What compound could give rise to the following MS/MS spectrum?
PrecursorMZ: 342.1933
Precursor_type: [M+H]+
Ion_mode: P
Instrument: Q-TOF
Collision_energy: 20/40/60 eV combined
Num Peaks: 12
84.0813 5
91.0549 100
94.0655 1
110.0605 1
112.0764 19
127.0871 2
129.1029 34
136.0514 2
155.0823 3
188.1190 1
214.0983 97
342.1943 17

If [M+H]+ is correct, the neutral compound is 342.1933 - 1.0073 = 341.1860 Da.
Got 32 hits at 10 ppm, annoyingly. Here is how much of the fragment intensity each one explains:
C15H24FN5O3 -0.9 ppm, 100%
C16H28N3O3P -2.4 ppm, 100%
C18H23N5O2 +2.5 ppm, 100%
Fragment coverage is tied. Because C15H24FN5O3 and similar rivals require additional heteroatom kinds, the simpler C18H23N5O2 is chosen (+2.5 ppm; RDBE 10).
How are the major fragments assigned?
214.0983 C12H12N3O+, loss of C6H12N2O
129.1029 C6H13N2O+, loss of C12H11N3O
112.0764 C6H10NO+, loss of C12H14N4O
91.0549 C7H7+, loss of C11H17N5O2; benzyl/tropylium
84.0813 C5H10N+, loss of C13H14N4O2; tetrahydropyridinium (piperidine type)
Likely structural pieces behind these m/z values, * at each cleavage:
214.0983 *C(=O)Nc1cc(C)nn1Cc1ccccc1
129.1029 *N1CCC(C(N)=O)CC1
91.0549 *Cc1ccccc1
84.0813 *C1CCN(*)CC1
The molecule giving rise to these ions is Cc1cc(NC(=O)N2CCC(C(N)=O)CC2)n(Cc2ccccc2)n1 (C18H23N5O2).
